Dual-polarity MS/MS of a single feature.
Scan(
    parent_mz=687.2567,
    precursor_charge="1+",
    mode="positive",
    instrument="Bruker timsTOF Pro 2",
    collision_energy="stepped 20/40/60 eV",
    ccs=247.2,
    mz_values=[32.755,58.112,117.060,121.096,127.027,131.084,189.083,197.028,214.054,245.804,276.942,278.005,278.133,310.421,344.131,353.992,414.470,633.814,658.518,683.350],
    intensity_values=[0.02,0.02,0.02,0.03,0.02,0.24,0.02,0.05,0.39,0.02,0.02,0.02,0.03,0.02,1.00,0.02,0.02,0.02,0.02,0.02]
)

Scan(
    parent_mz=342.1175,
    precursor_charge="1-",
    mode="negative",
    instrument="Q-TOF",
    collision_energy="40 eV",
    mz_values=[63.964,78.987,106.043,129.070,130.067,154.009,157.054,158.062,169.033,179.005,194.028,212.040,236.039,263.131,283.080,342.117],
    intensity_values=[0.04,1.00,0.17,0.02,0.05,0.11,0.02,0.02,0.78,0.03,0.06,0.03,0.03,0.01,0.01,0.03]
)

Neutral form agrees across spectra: 343.1247 from 687.2567 as [2M+H]+, 343.1248 from 342.1175 as [M-H]-.
State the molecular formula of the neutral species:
C19H21NO3S
Product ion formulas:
from the [M-H]- precursor, 194.028 C9H8NO2S-, 169.033 C8H9O2S-, 154.009 C7H6O2S-, 130.067 C9H8N-, 78.987 CH3O2S-
Can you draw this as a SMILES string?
Cc1ccc(S(C)(=O)=O)cc1C(=O)NC1(C)Cc2ccccc2C1
